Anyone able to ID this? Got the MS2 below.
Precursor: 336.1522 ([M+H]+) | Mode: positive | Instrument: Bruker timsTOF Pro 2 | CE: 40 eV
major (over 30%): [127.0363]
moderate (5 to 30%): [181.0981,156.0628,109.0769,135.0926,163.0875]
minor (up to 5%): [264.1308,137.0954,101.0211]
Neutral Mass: 335.1445
Precursor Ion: C17H20F2N3O2+
Fragments: 181.0981 C9H13N2O2+; 156.0628 C8H8F2N+; 127.0363 C7H5F2+
Formula: C17H19F2N3O2
Rdbe: 9
Groups: carboxylic acid; tertiary amine; benzene ring; pyrrolidine; pyrazole; aryl fluoride
Smiles: Cc1c(C2CN(Cc3cc(F)cc(F)c3)CC2C(=O)O)cnn1C
Name: (3R,4S)-1-[(3,5-difluorophenyl)methyl]-4-(1,5-dimethyl-1H-pyrazol-4-yl)pyrrolidine-3-carboxylic acid
